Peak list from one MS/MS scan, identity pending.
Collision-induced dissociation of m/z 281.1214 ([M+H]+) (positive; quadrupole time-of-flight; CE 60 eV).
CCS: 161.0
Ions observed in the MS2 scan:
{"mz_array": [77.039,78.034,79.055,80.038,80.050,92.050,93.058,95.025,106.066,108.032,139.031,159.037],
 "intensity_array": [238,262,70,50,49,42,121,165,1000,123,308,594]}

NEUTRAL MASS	280.1136
PRECURSOR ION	C13H15F2N4O+
FRAGMENTS	159.037 C6H5F2N2O+, 139.031 C6H4FN2O+, 108.032 C5H4N2O+, 106.066 C7H8N+, 95.025 C4H3N2O+
FORMULA	C13H14F2N4O
RDBE	8
GROUPS	amide; pyridine; pyrazole
SMILES	O=C(NCCc1cccnc1)c1ccn(CC(F)F)n1
